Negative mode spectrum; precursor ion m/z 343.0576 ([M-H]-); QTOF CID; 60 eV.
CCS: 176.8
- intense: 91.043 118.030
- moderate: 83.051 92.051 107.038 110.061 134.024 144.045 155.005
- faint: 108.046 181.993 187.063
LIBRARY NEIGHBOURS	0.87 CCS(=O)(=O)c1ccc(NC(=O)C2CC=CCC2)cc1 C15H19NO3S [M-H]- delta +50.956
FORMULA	C14H14F2N2O4S
SMILES	c1(S(=O)(=O)C(F)F)ccc(NC(=O)Cc2c(C)noc2C)cc1
